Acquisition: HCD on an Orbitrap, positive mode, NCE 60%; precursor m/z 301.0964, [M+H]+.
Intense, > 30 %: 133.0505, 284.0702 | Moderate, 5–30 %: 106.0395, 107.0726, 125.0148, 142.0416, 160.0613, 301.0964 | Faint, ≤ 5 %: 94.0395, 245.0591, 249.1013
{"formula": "C14H13ClN6", "smiles": "CNc1nc(Nc2ccc(C)c(Cl)c2)c2nccnc2n1"}
